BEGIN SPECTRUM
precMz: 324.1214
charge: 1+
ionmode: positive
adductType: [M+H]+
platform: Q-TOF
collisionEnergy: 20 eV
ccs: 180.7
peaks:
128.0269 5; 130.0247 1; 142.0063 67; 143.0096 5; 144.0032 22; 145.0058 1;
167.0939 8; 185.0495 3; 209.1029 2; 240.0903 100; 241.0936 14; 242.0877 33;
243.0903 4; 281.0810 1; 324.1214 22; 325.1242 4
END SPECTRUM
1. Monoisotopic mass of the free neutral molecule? 323.1149
2. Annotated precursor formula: C14H19ClN5O2+
3. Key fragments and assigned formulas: 240.0903 C11H15ClN3O+; 142.0063 C6H5ClNO+
4. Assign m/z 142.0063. C6H5ClNO+
5. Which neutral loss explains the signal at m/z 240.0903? C3H4N2O
6. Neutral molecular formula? C14H18ClN5O2
7. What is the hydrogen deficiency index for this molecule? 8
8. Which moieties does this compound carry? amide, tertiary amine, piperazine, aryl chloride
9. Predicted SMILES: Cc1nc(CN2CCN(C(=O)c3cc(Cl)cn3C)CC2)no1
10. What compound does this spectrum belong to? 1-(4-chloro-1-methyl-1H-pyrrole-2-carbonyl)-4-[(5-methyl-1,2,4-oxadiazol-3-yl)methyl]piperazine
